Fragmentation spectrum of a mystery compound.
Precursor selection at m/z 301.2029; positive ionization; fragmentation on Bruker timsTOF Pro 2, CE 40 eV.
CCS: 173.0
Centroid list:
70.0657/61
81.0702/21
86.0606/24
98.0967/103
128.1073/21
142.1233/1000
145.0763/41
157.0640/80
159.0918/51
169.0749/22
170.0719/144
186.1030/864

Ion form [M+H]+; neutral M computed as 301.2029 - 1.0073 = 300.1956.
10 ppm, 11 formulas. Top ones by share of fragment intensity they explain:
C17H24N4O +2.0 ppm, 100%
C15H29N2O2P -3.5 ppm, 92%
C16H29ClN2O -4.1 ppm, 92%
C12H24F4N4 +6.4 ppm, 53%
C10H21FN10 +7.2 ppm, 90%
Result: C17H24N4O explains the most MS/MS signal at +2.0 ppm, RDBE 8.
Peak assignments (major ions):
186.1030 C11H12N3+, loss of C6H13NO
170.0719 C10H8N3+, loss of C7H17NO
145.0763 C9H9N2+, loss of C8H16N2O
142.1233 C8H16NO+, loss of C9H9N3
98.0967 C6H12N+, loss of C11H13N3O
70.0657 C4H8N+, loss of C13H17N3O
We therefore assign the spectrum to Cc1cccc2ncnc(NCCN3CCOC(C)(C)C3)c12, a compound of formula C17H24N4O.
